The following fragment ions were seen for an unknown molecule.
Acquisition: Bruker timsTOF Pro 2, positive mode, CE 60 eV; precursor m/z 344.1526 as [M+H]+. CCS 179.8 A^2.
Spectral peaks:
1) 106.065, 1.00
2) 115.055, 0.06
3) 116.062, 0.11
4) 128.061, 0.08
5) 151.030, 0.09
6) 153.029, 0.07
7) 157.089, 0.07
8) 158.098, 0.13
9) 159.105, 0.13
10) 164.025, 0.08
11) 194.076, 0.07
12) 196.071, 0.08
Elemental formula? C19H22ClN3O
Which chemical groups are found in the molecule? amide, tertiary amine, benzene ring, pyridine, pyrrolidine, aryl chloride
2D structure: c1cc(Cl)ccc1C1C(NC(=O)CCc2ccncc2)CCN1C
